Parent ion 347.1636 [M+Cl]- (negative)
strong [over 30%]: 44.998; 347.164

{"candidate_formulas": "C18H32S2 (-1.1 ppm), C8H22F2N10O (-1.3 ppm), C18H24N4O (-2.6 ppm); 12 CHNOPSFCl formulas within 5 ppm", "formula": "C18H24N4O", "instrument": "Orbitrap ID-X", "collision_energy": "NCE 15%"}
